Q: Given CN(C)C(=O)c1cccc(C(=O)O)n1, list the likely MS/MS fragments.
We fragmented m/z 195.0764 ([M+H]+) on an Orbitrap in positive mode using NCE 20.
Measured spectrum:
strong (>30%): 140.034 167.081 195.076
medium (5-30%): 149.071
weak (<5%): 92.049 96.044 106.065 120.044
